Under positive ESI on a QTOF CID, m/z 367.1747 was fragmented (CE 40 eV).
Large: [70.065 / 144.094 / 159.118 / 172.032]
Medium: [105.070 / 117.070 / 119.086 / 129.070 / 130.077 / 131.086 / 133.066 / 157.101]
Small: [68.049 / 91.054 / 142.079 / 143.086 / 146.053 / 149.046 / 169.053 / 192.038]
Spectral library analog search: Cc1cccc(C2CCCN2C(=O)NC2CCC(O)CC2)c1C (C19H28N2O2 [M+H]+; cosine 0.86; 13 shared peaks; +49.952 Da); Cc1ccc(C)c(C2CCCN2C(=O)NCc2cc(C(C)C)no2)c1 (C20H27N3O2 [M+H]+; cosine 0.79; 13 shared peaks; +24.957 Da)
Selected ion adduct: [M+H]+
How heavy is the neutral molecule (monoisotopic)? 366.1667
What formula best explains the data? C18H21F3N4O
Can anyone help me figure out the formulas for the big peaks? 172.032 C6H4F2N3O+; 131.086 C10H11+; 70.065 C4H8N+
Diagnostic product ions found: 91.054 = benzyl/tropylium, 70.065 = pyrrolinium (proline/pyrrolidine immonium)
Functional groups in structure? urea; benzene ring; pyrrolidine; pyrazole; trifluoromethyl
Report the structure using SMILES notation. Cc1cccc(C2CCCN2C(=O)Nc2cn(C)nc2C(F)(F)F)c1C
